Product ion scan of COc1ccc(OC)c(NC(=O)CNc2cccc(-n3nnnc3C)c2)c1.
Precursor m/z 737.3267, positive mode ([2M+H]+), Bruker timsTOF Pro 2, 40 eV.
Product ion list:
- high: 160.0876
- mid: 369.1678 [C18H21N6O3+] / 326.1507 / 188.0941 [C9H10N5+] / 154.0871 [C8H12NO2+]
CCS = 250.3
